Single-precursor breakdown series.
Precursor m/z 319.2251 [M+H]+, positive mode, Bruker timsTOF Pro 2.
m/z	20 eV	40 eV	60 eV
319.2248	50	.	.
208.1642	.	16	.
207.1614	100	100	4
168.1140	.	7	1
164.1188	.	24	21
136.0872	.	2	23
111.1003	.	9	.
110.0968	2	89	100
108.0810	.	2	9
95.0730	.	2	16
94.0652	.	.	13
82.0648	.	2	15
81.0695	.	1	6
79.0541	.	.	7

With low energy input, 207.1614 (C11H19N4+) is the prominent product ion; with high energy input, 110.0968 (C7H12N+) is.
Formula: C16H26N6O
Structure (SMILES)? Cc1nc(C)n(CC2CCCN(Cc3nnc(C(C)C)o3)C2)n1
